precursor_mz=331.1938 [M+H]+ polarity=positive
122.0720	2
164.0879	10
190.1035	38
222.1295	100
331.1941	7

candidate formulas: C18H23FN4O (+2.8 ppm), C13H29F2N2O3P (-5.6 ppm), C13H23F5N4 (+6.8 ppm); 28 CHNOPSFCl formulas within 10 ppm
formula: C18H23FN4O
groups: methoxy; aniline nitrogen; benzene ring; piperidine; pyrimidine; aryl fluoride
smiles: COC1CCN(c2ccc(F)cc2CN(C)c2ncccn2)CC1
name: N-{[5-fluoro-2-(4-methoxypiperidin-1-yl)phenyl]methyl}-N-methylpyrimidin-2-amine
instrument: Bruker timsTOF Pro 2
collision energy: 20 eV
ccs: 172.1
